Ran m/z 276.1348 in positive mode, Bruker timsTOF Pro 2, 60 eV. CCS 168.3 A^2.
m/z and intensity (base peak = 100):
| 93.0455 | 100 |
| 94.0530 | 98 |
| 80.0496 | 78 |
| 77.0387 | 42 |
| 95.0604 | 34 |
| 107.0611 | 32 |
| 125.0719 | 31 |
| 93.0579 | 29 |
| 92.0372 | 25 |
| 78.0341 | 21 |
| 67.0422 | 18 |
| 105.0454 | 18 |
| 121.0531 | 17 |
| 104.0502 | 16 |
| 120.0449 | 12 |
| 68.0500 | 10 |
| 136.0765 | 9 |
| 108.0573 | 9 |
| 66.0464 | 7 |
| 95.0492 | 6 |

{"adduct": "[M+H]+", "neutral_mass": "275.1270", "diagnostic_ions": "77.0387 = phenyl", "formula": "C14H17N3O3", "smiles": "COc1ccc(NC(=O)Cn2cc(CCO)cn2)cc1"}
